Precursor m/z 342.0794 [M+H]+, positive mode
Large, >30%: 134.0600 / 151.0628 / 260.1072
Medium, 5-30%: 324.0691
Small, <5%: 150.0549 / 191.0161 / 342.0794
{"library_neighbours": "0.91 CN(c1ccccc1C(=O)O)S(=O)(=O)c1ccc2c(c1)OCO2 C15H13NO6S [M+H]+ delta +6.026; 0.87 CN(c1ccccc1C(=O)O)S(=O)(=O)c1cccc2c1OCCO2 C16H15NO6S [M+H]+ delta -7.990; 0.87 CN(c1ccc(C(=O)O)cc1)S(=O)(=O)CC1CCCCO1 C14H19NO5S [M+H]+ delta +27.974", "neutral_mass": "341.0722", "formula": "C18H15NO4S", "fragments": "324.0691 C18H14NO3S+, 151.0628 C8H9NO2+, 134.0600 C8H8NO+", "neutral_losses": "H2O (water) to 324.0691", "smiles": "CN(c1ccccc1C(=O)O)S(=O)(=O)c1cccc2ccccc12", "instrument": "Orbitrap ID-X", "collision_energy": "15% (normalized)"}
